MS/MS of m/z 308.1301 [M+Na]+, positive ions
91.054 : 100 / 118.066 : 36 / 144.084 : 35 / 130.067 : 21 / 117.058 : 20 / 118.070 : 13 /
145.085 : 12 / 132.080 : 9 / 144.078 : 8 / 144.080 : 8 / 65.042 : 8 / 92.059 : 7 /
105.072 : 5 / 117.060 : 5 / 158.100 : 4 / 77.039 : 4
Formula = C14H23NO3S
Precursor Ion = C14H23NNaO3S+
Diagnostic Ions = 91.054 = benzyl/tropylium; 77.039 = phenyl
Name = 2-(methanesulfonylmethyl)-N-(2-methoxy-2-methylbutyl)aniline
Smiles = c1ccc(NCC(C)(CC)OC)c(CS(C)(=O)=O)c1
Instrument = Bruker timsTOF Pro 2
Collision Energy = 60 eV
Ccs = 168.4
